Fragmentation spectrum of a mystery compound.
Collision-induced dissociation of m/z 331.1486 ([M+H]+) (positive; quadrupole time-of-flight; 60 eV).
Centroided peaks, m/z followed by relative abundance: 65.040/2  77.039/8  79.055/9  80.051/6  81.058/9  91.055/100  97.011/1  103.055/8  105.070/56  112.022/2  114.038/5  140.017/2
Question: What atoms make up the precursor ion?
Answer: C18H23N2O2S+
Question: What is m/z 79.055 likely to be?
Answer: C6H7+
Question: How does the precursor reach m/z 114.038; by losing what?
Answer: C13H15NO2
Question: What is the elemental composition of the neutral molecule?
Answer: C18H22N2O2S
Question: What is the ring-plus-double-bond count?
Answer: 9
Question: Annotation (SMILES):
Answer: c1c(C(N)=O)sc(C)c1NC(=O)C(c1ccccc1)C(C)CC
